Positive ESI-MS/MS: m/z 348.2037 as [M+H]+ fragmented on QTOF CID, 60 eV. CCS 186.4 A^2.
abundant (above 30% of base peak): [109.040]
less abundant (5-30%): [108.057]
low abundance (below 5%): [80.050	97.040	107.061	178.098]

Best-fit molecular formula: C17H25N5O3. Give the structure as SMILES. CCC(CC)n1nc(C)cc1C(=O)NC1COCC1Oc1cn[nH]c1.
